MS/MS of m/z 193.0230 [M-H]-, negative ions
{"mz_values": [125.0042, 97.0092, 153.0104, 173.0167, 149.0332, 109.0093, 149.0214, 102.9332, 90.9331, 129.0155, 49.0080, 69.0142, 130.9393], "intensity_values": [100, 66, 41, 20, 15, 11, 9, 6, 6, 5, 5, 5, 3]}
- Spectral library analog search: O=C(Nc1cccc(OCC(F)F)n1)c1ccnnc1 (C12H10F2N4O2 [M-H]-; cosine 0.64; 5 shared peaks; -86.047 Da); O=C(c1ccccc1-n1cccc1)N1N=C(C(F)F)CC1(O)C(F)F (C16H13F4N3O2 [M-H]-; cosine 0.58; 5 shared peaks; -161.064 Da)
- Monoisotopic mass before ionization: 194.0303
- Provide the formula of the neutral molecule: C6H5F3N2O2
- Which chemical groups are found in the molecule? carboxylic acid, pyrazole, trifluoromethyl
- Elucidated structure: Cc1[nH]nc(C(F)(F)F)c1C(=O)O
- Library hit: 5-methyl-3-(trifluoromethyl)-1H-pyrazole-4-carboxylic acid
- Which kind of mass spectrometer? Orbitrap ID-X
- CE: 30% (normalized)
